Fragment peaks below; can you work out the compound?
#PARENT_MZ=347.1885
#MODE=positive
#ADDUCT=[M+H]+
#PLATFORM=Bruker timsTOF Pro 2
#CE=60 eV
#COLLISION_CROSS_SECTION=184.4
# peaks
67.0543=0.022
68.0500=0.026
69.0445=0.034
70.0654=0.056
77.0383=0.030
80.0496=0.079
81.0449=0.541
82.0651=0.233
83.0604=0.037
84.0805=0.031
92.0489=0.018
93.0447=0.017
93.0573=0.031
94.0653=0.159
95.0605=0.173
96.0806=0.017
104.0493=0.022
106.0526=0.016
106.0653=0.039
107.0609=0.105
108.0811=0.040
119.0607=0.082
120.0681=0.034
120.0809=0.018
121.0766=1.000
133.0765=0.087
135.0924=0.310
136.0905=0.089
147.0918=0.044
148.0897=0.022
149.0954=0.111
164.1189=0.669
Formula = C18H23FN4O2
Rdbe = 9
Smiles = C1(c2ccn[nH]2)CCCN(CC(=O)NCCOc2ccc(F)cc2)C1
